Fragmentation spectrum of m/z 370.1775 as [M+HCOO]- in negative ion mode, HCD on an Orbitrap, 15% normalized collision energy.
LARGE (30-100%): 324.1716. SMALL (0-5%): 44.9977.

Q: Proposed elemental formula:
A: C19H23N3O2
Q: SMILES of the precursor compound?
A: O=C(NCC1(C(O)c2ccccc2)CC1)c1n[nH]c2c1CCCC2
